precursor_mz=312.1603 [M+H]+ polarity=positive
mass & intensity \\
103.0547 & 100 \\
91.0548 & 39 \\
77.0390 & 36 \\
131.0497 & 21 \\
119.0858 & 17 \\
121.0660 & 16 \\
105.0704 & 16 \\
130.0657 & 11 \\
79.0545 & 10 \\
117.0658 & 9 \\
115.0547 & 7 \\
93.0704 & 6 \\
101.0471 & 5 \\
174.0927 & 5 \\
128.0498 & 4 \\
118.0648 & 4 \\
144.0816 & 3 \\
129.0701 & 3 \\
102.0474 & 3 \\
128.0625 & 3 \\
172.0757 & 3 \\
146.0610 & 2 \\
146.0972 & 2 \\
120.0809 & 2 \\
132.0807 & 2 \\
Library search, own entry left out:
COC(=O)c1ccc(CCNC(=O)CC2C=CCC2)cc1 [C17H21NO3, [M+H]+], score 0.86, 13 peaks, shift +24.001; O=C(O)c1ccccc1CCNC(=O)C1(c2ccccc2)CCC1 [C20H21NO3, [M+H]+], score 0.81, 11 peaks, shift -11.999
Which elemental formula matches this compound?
C19H21NO3
Ion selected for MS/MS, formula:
C19H22NO3+
Any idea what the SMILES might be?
Cc1ccc2c(c1)CN(C(=O)C(O)Cc1ccccc1)CCO2
Compound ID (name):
(2S)-2-hydroxy-1-(7-methyl-2,3,4,5-tetrahydro-1,4-benzoxazepin-4-yl)-3-phenylpropan-1-one
Instrument:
Bruker timsTOF Pro 2
Which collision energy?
60 eV
CCS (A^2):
172.9
